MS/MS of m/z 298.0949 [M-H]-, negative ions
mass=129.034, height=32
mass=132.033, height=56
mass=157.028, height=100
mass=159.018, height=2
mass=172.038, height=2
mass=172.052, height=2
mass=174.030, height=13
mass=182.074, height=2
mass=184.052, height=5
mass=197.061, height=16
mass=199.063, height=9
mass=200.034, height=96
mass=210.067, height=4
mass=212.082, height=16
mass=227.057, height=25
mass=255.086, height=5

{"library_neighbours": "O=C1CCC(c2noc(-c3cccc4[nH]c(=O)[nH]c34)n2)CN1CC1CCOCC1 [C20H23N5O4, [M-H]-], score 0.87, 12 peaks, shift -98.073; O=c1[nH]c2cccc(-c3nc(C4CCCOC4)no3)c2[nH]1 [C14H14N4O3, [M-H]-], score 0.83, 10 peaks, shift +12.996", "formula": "C14H13N5O3", "precursor_ion": "C14H12N5O3-", "smiles": "O=C1CCC(c2noc(-c3cccc4[nH]c(=O)[nH]c34)n2)CN1", "instrument": "Bruker timsTOF Pro 2", "collision_energy": "40 eV", "ccs": "174.4"}
